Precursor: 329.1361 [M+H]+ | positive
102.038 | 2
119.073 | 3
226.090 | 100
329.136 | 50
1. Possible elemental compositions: C15H24N2O2S2 (+2.8 ppm), C11H20F3N4O2P (+3.7 ppm), C10H14F2N10O (-9.7 ppm); 57 CHNOPSFCl formulas within 10 ppm
2. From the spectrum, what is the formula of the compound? C15H24N2O2S2
3. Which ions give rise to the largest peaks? 226.090 C11H16NO2S+, 119.073 C8H9N+
4. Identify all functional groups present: tertiary amine, aniline nitrogen, sulfonamide, thioether, benzene ring
5. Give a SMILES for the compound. CCCS(=O)(=O)Nc1cc(CN2CCSCC2)ccc1C
6. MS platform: Bruker timsTOF Pro 2
7. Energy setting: 20 eV
8. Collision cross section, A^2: 177.8
